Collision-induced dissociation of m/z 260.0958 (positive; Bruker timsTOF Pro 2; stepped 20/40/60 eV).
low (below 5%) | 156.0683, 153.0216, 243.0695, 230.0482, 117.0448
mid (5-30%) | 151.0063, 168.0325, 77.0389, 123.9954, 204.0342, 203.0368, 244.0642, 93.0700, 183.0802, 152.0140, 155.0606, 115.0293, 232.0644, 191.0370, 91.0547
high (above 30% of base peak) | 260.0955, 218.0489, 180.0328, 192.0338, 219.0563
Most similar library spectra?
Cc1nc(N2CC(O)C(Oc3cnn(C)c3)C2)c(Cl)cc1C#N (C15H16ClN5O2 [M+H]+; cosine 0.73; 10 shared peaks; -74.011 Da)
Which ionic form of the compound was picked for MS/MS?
[M+H-H2O]+
Proposed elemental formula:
C14H16ClN3O
What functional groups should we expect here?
alcohol; nitrile; pyridine; pyrrolidine; aryl chloride
Canonical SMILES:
Cc1c(Cl)cnc(N2CCC(O)(C3CC3)C2)c1C#N
